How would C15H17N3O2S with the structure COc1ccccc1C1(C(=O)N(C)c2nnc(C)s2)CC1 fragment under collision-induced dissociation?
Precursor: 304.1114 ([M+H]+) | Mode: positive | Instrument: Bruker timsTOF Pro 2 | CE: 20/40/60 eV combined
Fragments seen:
mzs: [77.039,91.055,104.062,107.050,115.055,117.070,119.086,131.050,132.057,147.081,175.076,304.112]
intensities: [3,79,4,9,12,7,10,8,11,100,18,6]
CCS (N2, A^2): 167.6
